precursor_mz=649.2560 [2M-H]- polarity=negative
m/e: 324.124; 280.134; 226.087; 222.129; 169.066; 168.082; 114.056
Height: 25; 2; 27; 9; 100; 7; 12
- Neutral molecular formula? C19H19NO4
- Which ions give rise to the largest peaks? 324.124 C19H18NO4-, 226.087 C14H12NO2-, 222.129 C16H16N-, 169.066 C12H9O-, 114.056 C5H8NO2-
- Structure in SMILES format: O=C(O)C1CCN(C(=O)COc2ccccc2-c2ccccc2)C1
- Putative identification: 1-(2-{[1,1'-biphenyl]-2-yloxy}acetyl)pyrrolidine-3-carboxylic acid
- Instrument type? Bruker timsTOF Pro 2
- CE: 60 eV
- Collision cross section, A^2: 249.4
